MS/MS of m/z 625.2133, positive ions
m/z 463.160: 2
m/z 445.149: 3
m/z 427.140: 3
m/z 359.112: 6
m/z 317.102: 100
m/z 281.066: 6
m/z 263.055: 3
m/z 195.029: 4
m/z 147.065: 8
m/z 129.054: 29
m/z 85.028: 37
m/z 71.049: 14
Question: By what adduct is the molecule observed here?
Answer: [M+H]+
Question: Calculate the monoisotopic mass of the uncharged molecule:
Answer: 624.2054
Question: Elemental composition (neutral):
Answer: C29H36O15
Question: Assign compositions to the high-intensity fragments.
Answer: 359.112 C19H19O7+; 317.102 C17H17O6+; 281.066 C13H13O7+; 195.029 C9H7O5+; 147.065 C6H11O4+; 129.054 C6H9O3+; 85.028 C4H5O2+; 71.049 C4H7O+
Question: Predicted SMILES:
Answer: COc1ccc(C=CC(=O)c2c(O)cc(OC3OC(COC4OC(C)C(O)C(O)C4O)C(O)C(O)C3O)cc2OC)cc1O
Question: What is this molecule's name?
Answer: Hesperidin methylchalcone
Question: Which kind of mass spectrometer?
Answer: Orbitrap ID-X
Question: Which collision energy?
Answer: NCE 15
